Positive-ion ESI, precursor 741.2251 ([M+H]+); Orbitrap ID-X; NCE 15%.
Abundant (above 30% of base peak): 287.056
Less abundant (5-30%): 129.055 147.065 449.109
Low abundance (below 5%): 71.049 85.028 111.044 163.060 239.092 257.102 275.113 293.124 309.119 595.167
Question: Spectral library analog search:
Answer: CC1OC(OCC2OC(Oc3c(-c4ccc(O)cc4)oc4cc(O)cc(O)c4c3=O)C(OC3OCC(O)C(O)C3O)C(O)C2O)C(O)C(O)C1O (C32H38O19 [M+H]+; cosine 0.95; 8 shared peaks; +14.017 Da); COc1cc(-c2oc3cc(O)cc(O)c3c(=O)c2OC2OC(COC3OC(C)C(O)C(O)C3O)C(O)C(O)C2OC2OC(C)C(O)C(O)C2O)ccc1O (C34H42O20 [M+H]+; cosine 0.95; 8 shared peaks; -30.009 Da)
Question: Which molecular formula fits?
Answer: C33H40O19
Question: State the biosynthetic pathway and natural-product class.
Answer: Shikimates and Phenylpropanoids / Flavonoids / Flavonols
Question: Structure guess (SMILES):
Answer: CC1OC(OCC2OC(Oc3c(-c4ccc(O)cc4)oc4cc(O)cc(O)c4c3=O)C(OC3OC(C)C(O)C(O)C3O)C(O)C2O)C(O)C(O)C1O
Question: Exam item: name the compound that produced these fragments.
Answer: Clitorin
Question: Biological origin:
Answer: Lysimachia nummularia, Lysimachia fortunei, Lysimachia christinae, among others
